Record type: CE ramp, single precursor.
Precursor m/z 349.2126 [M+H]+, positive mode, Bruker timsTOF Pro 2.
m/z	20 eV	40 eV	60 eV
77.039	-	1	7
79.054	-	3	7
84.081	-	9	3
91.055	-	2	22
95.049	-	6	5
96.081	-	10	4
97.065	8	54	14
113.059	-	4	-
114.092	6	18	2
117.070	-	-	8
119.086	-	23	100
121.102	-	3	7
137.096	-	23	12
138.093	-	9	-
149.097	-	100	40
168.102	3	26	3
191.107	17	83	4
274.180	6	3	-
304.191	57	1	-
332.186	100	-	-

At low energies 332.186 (C19H26NO4+) dominates the spectrum; 119.086 (C9H11+) does so at high energies.
{"formula": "C19H28N2O4", "smiles": "Cc1cc(C)c(C)c(OCCC(=O)NCC2(C(N)=O)CCOCC2)c1"}
